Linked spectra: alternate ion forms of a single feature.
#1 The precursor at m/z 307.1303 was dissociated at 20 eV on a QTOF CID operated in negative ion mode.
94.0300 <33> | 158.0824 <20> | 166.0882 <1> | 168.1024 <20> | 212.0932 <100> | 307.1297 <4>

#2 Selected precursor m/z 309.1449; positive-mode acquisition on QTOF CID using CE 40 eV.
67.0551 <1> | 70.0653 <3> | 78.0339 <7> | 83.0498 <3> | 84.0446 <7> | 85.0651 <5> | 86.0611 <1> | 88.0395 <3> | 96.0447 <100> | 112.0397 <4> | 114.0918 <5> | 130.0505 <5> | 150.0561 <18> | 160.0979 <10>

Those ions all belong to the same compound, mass 308.1376 from 307.1303 as [M-H]-, 308.1376 from 309.1449 as [M+H]+.
{"formula": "C15H20N2O5", "fragments": "from the [M-H]- precursor, 212.0932 C10H14NO4-; 168.1024 C9H14NO2-; 158.0824 C7H12NO3-; 94.0300 C5H4NO-", "smiles": "N(CC(=O)O)(C(=O)CCn1ccccc1=O)C1CCOCC1"}
